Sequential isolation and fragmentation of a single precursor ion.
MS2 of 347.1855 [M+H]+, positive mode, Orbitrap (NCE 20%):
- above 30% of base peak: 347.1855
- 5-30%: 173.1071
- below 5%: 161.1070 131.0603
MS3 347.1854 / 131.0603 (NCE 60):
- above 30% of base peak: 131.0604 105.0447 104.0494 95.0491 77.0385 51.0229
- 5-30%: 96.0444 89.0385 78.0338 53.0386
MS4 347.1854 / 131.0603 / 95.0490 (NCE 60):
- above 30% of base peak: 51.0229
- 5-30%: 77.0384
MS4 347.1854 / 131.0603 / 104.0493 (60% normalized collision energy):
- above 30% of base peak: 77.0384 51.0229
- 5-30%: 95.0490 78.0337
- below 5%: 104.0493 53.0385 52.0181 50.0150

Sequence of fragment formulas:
C21H23N4O+, minus C13H16N2O gives C8H7N2+, minus CHN gives C7H6N+
1. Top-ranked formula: C21H22N4O
2. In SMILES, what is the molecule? CC(C)n1cnc2cc(CNC(=O)Cc3c[nH]c4ccccc34)ccc21
3. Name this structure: 2-(1H-INDOL-3-YL)-N-{[1-(PROPAN-2-YL)-1H-1,3-BENZODIAZOL-5-YL]METHYL}ACETAMIDE
